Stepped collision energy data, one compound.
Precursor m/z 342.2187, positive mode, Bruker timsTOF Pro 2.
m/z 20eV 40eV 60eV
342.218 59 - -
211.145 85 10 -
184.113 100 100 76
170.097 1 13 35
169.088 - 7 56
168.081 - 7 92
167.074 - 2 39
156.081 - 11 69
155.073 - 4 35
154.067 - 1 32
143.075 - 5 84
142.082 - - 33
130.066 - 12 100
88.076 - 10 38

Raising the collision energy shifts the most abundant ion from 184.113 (C13H14N+) to 130.066 (C9H8N+).
Precursor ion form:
[M+H]+
Give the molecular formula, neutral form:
C20H27N3O2
What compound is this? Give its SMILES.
O=C(CCN1CCCCC1c1cc2ccccc2[nH]1)N1CCOCC1
Library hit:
3-[2-(1H-indol-2-yl)piperidin-1-yl]-1-(morpholin-4-yl)propan-1-one
